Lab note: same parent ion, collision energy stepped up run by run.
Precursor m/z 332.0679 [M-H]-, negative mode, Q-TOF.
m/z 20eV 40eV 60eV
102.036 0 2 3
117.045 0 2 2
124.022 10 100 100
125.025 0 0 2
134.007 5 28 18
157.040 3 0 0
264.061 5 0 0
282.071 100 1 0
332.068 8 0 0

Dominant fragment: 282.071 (C15H12N3OS-) at low energy, 124.022 (C6H6NS-) at high energy.
- Major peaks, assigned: 282.071 C15H12N3OS-, 134.007 C7H4NS-, 124.022 C6H6NS-
- what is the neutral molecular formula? C16H13F2N3OS
- Output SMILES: c1cccc(SC(F)F)c1NC(=O)CNc1cccc(C#N)c1
- Compound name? 2-[(3-cyanophenyl)amino]-N-{2-[(difluoromethyl)sulfanyl]phenyl}acetamide
